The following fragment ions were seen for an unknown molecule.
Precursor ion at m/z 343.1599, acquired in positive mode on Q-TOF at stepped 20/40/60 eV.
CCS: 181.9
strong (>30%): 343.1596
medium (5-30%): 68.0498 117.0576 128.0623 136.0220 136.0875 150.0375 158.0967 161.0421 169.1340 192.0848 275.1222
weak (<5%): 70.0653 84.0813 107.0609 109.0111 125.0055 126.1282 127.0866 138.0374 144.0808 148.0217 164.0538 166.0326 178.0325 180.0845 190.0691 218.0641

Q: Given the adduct [M+H]+, what is the neutral mass? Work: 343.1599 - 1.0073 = 342.1526 Da.
Formula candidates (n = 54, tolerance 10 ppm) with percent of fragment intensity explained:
C15H23FN4O2S +0.1 ppm, 100%
C16H27N2O2PS -1.4 ppm, 93%
C18H22N4OS +3.5 ppm, 100%
Parsimony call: C18H22N4OS (+3.5 ppm, RDBE 10) beats C15H23FN4O2S, which covers the fragments equally but needs more heteroatom kinds.
Here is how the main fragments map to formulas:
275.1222 C15H19N2OS+, loss of C3H4N2
161.0421 C10H9S+, loss of C8H14N4O
158.0967 C11H12N+, loss of C7H11N3OS
150.0375 C8H8NS+, loss of C10H15N3O
136.0875 C7H10N3+, loss of C11H13NOS
Interpreted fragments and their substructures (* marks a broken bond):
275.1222 *C1CN(CC(=O)N2CCC(C)Sc3ccccc32)C1
161.0421 *CCC(C)Sc1ccccc1*
136.0875 *CN1CC(n2cccn2)C1
Hit: 1-(2-methyl-2,3,4,5-tetrahydro-1,5-benzothiazepin-5-yl)-2-[3-(1H-pyrazol-1-yl)azetidin-1-yl]ethan-1-one, C18H22N4OS, CC1CCN(C(=O)CN2CC(n3cccn3)C2)c2ccccc2S1
The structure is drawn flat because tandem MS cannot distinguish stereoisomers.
